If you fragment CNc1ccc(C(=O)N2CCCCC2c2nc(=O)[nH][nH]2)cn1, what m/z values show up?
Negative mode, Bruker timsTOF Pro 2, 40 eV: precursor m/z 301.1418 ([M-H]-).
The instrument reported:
msms = {94.066: (4, "C6H8N-"), 107.062: (19, "C6H7N2-"), 138.067: (3, "C6H8N3O-"), 150.067: (49, "C7H8N3O-"), 167.094: (100, "C7H11N4O-"), 193.072: (2, "C8H9N4O2-"), 245.141: 5, 301.144: (3, "C14H17N6O2-")}
